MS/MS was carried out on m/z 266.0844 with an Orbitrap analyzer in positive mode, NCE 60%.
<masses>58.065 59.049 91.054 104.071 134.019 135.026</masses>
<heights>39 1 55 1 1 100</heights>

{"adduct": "[M+H]+", "candidate_formulas": "C11H17F2NS2 (+0.3 ppm), C13H15NO3S (-0.5 ppm), C8H15F4NO2S (+4.4 ppm); 11 CHNOPSFCl formulas within 5 ppm", "formula": "C13H15NO3S", "fragments": "135.026 C8H7S+, 91.054 C7H7+, 58.065 C3H8N+", "smiles": "CC(C)(NC(=O)C1CSc2ccccc21)C(=O)O"}
